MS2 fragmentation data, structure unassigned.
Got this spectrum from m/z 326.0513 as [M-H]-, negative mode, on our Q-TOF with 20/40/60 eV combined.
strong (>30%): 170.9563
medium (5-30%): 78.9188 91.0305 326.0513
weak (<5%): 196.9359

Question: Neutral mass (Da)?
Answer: 327.0582
Question: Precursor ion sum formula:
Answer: C13H17BrN3O2-
Question: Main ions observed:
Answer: 170.9563 C5H4BrN2-; 91.0305 C5H3N2-; 78.9188 Br-
Question: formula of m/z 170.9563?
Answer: C5H4BrN2-
Question: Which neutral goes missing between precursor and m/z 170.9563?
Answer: C8H13NO2
Question: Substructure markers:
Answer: 78.9188 = bromide
Question: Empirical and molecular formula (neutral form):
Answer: C13H18BrN3O2
Question: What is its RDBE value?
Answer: 6
Question: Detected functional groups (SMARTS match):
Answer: alcohol, urea, pyridine, aryl bromide
Question: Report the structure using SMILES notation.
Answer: CC(C)(O)CN(C(=O)Nc1ccncc1Br)C1CC1
Question: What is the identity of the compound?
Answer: 1-(3-bromopyridin-4-yl)-3-cyclopropyl-3-(2-hydroxy-2-methylpropyl)urea
